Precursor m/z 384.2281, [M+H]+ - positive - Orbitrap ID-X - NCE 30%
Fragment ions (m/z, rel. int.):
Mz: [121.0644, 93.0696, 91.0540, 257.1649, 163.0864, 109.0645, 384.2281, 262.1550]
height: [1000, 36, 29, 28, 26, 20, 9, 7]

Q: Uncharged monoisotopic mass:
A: 383.2209
Q: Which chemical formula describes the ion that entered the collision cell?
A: C22H30N3O3+
Q: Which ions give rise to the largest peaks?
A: 121.0644 C8H9O+; 93.0696 C7H9+
Q: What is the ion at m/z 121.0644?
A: C8H9O+
Q: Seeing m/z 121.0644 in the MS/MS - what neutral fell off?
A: C14H21N3O2
Q: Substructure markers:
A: 91.0540 = benzyl/tropylium
Q: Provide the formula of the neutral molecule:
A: C22H29N3O3
Q: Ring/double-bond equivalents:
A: 10
Q: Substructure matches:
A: amide, methoxy, benzene ring, pyrazole
Q: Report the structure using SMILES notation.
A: c1(OC)ccccc1CN(CC1CCCO1)C(=O)c1c2c(nn1C)CCCC2
